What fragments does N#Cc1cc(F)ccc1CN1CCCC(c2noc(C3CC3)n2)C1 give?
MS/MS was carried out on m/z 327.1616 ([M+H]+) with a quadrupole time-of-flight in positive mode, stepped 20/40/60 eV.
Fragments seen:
69.034|0.021 / 82.065|0.022 "C5H8N+" / 95.061|0.024 "C5H7N2+" / 96.056|0.068 / 97.063|0.027 / 107.030|0.153 "C7H4F+" / 124.087|0.045 "C6H10N3+" / 125.094|0.024 / 134.041|0.868 "C8H5FN+" / 164.083|0.039 "C8H10N3O+" / 165.091|0.027 "C8H11N3O+" / 192.114|0.024 "C10H14N3O+" / 242.109|0.028 "C14H13FN3+" / 259.136|0.097 "C14H16FN4+" / 260.134|0.023 / 327.163|1.000 "C18H20FN4O+"
Ion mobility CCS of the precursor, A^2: 180.4
